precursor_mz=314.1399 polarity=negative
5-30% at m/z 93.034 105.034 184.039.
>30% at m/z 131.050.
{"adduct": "[M-H]-", "formula": "C18H21NO4", "precursor_ion": "C18H20NO4-", "rdbe": "9", "smiles": "Cc1oc2ccccc2c1C(=O)NC1CC(O)C12CCOCC2", "name": "N-[(1R,3R)-3-hydroxy-7-oxaspiro[3.5]nonan-1-yl]-2-methyl-1-benzofuran-3-carboxamide", "instrument": "Bruker timsTOF Pro 2", "collision_energy": "60 eV", "ccs": "176.7"}
